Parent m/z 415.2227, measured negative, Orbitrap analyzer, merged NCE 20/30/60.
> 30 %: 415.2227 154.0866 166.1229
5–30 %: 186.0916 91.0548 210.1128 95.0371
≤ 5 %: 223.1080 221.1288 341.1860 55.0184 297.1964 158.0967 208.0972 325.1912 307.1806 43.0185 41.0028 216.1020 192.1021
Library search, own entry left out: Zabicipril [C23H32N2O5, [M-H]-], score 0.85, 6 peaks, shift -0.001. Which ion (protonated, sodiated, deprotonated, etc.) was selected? [M-H]-. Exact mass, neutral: 416.2311. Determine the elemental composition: C23H32N2O5. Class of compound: Carboxylic acids and derivatives / Amino acids, peptides, and analogues. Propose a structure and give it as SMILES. CCOC(=O)C(CCc1ccccc1)NC(C)C(=O)N1C(C(=O)O)CC2CCCC21. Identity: Ramipril (Altace).
